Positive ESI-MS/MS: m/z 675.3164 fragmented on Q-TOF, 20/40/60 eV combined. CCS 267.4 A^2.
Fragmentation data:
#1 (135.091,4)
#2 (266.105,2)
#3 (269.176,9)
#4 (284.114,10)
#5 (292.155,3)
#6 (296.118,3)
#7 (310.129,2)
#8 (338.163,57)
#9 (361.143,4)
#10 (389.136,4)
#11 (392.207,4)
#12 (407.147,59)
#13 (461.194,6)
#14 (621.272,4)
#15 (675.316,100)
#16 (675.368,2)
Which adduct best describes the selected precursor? [2M+H]+
Formula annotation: C18H19N5O2
RDBE: 12
Which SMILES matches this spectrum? n1c(C=Cc2cnn(C3CCC3)c2)cc(C(=O)O)c2c(C)nn(C)c12
So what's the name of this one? 6-[2-(1-cyclobutyl-1H-pyrazol-4-yl)ethenyl]-1,3-dimethyl-1H-pyrazolo[3,4-b]pyridine-4-carboxylic acid
